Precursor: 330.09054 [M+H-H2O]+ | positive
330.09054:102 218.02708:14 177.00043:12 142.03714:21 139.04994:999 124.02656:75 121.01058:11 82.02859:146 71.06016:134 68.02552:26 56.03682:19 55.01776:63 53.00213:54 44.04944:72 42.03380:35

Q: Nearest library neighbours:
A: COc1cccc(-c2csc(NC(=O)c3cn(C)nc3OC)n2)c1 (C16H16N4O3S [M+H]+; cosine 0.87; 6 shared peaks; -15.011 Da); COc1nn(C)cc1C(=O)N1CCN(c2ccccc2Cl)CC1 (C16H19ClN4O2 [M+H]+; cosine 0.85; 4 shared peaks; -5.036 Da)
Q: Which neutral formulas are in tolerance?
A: C16H17N3O4S (-0.4 ppm), C11H20F2NO7P (-2.1 ppm), C9H23ClN5O3PS (-2.7 ppm); 43 CHNOPSFCl formulas within 5 ppm
Q: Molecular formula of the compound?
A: C16H17N3O4S
Q: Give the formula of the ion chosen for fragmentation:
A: C16H16N3O3S+
Q: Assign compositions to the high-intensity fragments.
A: 139.04994 C6H7N2O2+; 82.02859 C4H4NO+; 71.06016 C3H7N2+
Q: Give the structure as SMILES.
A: COc1nn(C)cc1C(=O)NCC(O)c1ccc(-c2ccco2)s1
Q: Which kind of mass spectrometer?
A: Orbitrap ID-X, MSn scans merged into one pseudo-MS2
Q: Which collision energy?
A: merged NCE 15/20/40/60
